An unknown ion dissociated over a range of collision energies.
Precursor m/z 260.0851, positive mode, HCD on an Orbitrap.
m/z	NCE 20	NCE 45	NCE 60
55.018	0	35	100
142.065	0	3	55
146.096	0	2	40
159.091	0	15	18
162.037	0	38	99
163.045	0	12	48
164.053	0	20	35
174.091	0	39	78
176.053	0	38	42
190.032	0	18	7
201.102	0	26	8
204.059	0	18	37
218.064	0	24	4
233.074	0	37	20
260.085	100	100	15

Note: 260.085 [C13H14N3OS+] is the top peak at low CE, replaced by 55.018 [C3H3O+] once the energy is high.
Ion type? [M+H]+. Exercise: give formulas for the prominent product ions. 233.074 C12H13N2OS+, 204.059 C10H10N3S+, 142.065 C10H8N+, 55.018 C3H3O+. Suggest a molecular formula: C13H13N3OS. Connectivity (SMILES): CN1C(=O)CCc2cc(-c3csc(N)n3)ccc21.
